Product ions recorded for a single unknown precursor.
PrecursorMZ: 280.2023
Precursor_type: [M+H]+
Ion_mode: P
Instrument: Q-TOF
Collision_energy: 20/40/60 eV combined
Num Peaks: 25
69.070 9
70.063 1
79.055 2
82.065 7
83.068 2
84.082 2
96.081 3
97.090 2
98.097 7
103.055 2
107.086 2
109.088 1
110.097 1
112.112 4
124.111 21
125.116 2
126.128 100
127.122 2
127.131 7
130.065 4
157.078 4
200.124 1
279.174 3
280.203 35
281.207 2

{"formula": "C15H25N3O2", "rdbe": "5", "smiles": "CCN1CCC(N(C)C(=O)c2ccc(CN)o2)C(C)C1"}
